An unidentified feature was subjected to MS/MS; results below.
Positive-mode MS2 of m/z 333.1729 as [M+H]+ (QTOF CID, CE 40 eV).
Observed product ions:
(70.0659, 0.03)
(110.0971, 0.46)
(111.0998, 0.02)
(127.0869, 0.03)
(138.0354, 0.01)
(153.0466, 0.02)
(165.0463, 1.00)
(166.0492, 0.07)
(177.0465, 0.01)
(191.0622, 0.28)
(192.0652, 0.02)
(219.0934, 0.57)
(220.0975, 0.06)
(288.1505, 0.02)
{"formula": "C17H21FN4O2", "smiles": "NC(=O)C1CCCN1C1CCN(c2nc3cc(F)ccc3o2)CC1"}
